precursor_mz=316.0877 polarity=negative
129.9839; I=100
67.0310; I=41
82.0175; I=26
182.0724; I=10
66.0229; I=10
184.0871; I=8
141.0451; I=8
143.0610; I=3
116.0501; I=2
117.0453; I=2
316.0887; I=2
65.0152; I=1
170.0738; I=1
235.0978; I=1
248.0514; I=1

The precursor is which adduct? [M-H]-
Neutral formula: C14H15N5O2S
Identity: N-[2-(3,5-dimethyl-1H-pyrazol-1-yl)phenyl]-1H-pyrazole-4-sulfonamide
Propose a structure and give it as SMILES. Cc1cc(C)n(-c2ccccc2NS(=O)(=O)c2cn[nH]c2)n1
Instrument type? Bruker timsTOF Pro 2
Which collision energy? 40 eV
CCS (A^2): 169.9
